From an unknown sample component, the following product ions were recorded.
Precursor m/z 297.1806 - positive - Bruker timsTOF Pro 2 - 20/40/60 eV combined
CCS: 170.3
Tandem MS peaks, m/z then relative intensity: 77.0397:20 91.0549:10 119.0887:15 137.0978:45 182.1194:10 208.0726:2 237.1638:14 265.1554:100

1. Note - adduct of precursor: [M+H]+
2. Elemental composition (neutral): C15H24N2O4
3. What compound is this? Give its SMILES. COC(=O)CCC1NC(=O)C(CC2CCCC2)CNC1=O
